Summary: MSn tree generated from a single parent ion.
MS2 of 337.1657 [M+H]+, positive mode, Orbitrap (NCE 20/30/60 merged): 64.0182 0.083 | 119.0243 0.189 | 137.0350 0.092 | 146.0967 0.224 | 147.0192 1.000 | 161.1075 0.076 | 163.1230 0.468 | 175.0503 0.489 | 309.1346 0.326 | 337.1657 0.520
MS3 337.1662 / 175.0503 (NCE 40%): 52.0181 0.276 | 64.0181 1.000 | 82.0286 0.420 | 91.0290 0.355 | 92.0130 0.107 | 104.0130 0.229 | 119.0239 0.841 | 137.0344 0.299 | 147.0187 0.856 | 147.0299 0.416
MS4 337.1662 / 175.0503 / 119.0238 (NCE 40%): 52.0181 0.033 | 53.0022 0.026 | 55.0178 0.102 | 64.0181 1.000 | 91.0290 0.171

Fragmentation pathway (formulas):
C19H21N4O2+, minus C10H14N2 gives C9H7N2O2+, minus C3H4O gives C6H3N2O+
Formula	C19H20N4O2
Smiles	c1nc2onc(CC)c2cc1C(=O)N1CCC(c2ccccn2)CC1
